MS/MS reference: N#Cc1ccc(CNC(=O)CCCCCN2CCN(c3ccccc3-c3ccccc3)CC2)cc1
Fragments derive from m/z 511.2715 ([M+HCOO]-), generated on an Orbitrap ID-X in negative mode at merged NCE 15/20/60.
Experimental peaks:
465.2641 | 100% = C30H33N4O-
44.9977 | 41%
102.0345 | 19% = C7H4N-
511.2699 | 12%
157.0401 | 3% = C9H5N2O-
